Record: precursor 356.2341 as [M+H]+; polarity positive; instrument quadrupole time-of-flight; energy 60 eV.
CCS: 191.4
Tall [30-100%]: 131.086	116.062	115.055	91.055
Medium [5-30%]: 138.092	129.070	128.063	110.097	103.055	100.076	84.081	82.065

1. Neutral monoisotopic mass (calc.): 355.2260
2. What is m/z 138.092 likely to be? C8H12NO+
3. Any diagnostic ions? 91.055 = benzyl/tropylium; 84.081 = tetrahydropyridinium (piperidine type)
4. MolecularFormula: C21H29N3O2
5. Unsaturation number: 9
6. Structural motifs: lactam; urea; benzene ring; piperidine
7. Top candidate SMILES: O=C(NCc1ccc(C2CC2)cc1)N1CCC(N2CCCCC2=O)CC1
